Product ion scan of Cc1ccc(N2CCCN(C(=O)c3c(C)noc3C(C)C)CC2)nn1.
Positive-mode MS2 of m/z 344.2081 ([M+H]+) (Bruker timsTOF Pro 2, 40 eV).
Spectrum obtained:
71.0491 4
82.0288 12
150.1030 5
152.0710 100
193.1453 8
219.1240 4
344.2075 5
